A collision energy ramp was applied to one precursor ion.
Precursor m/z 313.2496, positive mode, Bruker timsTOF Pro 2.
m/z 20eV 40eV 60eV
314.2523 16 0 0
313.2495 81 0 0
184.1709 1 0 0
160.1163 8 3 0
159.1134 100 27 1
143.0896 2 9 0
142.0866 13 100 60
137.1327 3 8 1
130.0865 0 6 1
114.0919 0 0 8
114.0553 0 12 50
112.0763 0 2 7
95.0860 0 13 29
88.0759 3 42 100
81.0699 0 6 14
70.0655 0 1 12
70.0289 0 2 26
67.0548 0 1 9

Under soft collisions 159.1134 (C7H15N2O2+) leads; under hard collisions 88.0759 (C4H10NO+) leads.
Adduct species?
[M+H]+
Identify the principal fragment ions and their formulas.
159.1134 C7H15N2O2+, 142.0866 C7H12NO2+, 114.0553 C5H8NO2+, 95.0860 C7H11+, 88.0759 C4H10NO+, 81.0699 C6H9+, 70.0655 C4H8N+, 70.0289 C3H4NO+
Formula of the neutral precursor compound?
C17H32N2O3
Translate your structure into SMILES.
CC1CC(C)(C)CC(CO)(NCCC(=O)N2CCOCC2)C1
